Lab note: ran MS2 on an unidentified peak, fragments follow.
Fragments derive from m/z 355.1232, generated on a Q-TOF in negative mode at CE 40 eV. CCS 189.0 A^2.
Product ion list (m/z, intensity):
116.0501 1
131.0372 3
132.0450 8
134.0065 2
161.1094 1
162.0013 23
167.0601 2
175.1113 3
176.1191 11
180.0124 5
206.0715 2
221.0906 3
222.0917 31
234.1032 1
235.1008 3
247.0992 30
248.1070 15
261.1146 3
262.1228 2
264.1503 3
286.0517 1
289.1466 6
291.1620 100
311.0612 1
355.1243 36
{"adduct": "[M-H]-", "formula": "C18H20N4O2S", "groups": "aniline nitrogen, nitrile, sulfonamide, benzene ring, pyridine, piperidine", "smiles": "Cc1cc(C#N)ccc1S(=O)(=O)Nc1ccc(N2CCCCC2)nc1"}
